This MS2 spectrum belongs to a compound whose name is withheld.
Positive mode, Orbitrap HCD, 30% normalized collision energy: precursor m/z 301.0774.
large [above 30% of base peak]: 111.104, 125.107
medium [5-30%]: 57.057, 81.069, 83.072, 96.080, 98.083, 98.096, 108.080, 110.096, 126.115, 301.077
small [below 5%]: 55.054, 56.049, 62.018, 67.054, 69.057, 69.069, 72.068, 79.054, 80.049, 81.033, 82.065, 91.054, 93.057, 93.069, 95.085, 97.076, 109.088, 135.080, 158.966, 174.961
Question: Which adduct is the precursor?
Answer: [M+H]+
Question: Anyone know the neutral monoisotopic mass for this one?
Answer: 300.0699
Question: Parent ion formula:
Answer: C13H18ClN2O2S+
Question: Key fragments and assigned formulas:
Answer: 126.115 C7H14N2+; 125.107 C7H13N2+; 111.104 C7H13N+; 98.083 C5H10N2+; 83.072 C5H9N+
Question: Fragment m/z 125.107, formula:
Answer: C7H13N2+
Question: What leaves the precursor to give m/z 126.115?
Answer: C6H4ClO2S
Question: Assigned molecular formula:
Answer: C13H17ClN2O2S
Question: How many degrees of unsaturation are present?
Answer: 6
Question: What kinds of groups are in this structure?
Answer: sulfonamide, benzene ring, aryl chloride
Question: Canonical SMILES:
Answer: O=S(=O)(NN=C1CCCCCC1)c1ccc(Cl)cc1
